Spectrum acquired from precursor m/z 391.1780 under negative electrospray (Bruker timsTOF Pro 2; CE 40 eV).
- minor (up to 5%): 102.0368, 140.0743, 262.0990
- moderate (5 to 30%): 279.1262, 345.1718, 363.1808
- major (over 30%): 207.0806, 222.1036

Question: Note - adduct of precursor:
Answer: [M-H]-
Question: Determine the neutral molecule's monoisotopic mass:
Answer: 392.1848
Question: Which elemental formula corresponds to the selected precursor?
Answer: C22H23N4O3-
Question: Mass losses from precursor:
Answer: CO (carbon monoxide) to 363.1808
Question: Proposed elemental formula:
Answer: C22H24N4O3
Question: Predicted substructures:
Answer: amide; lactam; alcohol; benzene ring; imidazole
Question: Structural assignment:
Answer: Cn1c(-c2ccc(NC(=O)CN3CCCCC(O)C3=O)cc2)nc2ccccc21
